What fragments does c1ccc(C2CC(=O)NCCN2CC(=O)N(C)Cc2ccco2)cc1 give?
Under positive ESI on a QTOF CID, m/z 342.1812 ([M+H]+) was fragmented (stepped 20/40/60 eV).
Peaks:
m/z 81.0342 (I 70.0) m/z 103.0547 (I 39.9) m/z 131.0496 (I 64.2) m/z 174.0919 (I 100.0) m/z 203.1185 (I 16.1) m/z 231.1135 (I 19.2) m/z 324.1712 (I 33.0) m/z 342.1816 (I 27.1)
CCS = 180.7
